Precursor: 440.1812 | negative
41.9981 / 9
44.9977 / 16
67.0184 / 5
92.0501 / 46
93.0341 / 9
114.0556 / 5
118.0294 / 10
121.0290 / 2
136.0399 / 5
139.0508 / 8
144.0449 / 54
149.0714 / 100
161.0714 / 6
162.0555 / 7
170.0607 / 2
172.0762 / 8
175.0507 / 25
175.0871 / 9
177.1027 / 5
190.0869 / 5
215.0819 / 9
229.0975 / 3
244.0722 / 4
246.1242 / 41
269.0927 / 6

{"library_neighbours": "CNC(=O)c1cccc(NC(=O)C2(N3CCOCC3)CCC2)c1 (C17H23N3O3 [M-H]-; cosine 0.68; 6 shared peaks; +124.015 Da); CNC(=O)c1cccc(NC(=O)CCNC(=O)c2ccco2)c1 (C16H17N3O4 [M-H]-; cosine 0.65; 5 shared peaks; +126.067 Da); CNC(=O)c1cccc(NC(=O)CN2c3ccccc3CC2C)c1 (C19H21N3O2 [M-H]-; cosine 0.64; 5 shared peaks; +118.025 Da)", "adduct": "[M+HCOO]-", "neutral_mass": "395.1845", "formula": "C22H25N3O4", "fragments": "246.1242 C13H16N3O2-, 175.0507 C9H7N2O2-, 149.0714 C8H9N2O-, 144.0449 C9H6NO-, 92.0501 C6H6N-", "smiles": "N1(C(=O)c2ccccc2OCC)CCCC1C(=O)Nc1cccc(C(=O)NC)c1", "instrument": "Orbitrap ID-X", "collision_energy": "NCE 60"}
